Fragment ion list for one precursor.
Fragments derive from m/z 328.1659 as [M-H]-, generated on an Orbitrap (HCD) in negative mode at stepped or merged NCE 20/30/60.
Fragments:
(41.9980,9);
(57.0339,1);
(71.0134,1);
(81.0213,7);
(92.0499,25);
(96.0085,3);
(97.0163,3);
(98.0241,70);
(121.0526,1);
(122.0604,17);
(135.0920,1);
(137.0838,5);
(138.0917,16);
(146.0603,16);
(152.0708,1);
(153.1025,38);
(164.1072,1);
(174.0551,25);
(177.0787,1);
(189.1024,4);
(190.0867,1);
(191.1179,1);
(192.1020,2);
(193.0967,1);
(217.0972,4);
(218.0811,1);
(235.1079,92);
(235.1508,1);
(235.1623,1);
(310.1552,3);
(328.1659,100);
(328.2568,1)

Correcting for [M-H]-, the parent compound comes out at 328.1659 + 1.0073 = 329.1732 Da.
The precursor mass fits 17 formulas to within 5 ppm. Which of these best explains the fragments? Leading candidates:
C12H24N7O2P +0.8 ppm, 72%
C18H23N3O3 -2.3 ppm, 99%
C11H20FN9O2 +2.4 ppm, 72%
C9H25FN7O3P -2.7 ppm, 82%
C11H23N9OS -4.4 ppm, 68%
We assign C18H23N3O3, which fits the MS/MS peaks best (-2.3 ppm; RDBE = 9).
MS2 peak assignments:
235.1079 C12H15N2O3-, loss of C6H7N
174.0551 C10H8NO2-, loss of C8H14N2O
153.1025 C8H13N2O-, loss of C10H9NO2
98.0241 C4H4NO2-, loss of C14H18N2O
92.0499 C6H6N-, loss of C12H16N2O3
Product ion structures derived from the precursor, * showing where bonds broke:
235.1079 *C(=O)CCC(=O)NN=C1CC(=O)CC(C)(C)C1
174.0551 *C(=O)CCC(=O)Nc1ccccc1
153.1025 *NN=C1CC(=O)CC(C)(C)C1
92.0499 *Nc1ccccc1
The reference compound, CC1(C)CC(=O)CC(=NNC(=O)CCC(=O)Nc2ccccc2)C1, has the formula C18H23N3O3.
The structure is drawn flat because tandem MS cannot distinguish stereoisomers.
